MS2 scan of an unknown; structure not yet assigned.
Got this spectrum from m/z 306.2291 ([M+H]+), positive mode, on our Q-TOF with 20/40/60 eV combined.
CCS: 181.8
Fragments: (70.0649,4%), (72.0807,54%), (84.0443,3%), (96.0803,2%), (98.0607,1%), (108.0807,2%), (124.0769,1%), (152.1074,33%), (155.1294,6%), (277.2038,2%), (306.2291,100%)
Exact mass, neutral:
305.2216
Precursor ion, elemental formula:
C16H28N5O+
From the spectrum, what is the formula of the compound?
C16H27N5O
What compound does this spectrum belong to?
(1R,2S)-N-{1-[2-(dimethylamino)ethyl]-1H-pyrazol-3-yl}-2-(piperidin-4-yl)cyclopropane-1-carboxamide
Give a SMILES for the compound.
CN(C)CCn1ccc(NC(=O)C2CC2C2CCNCC2)n1
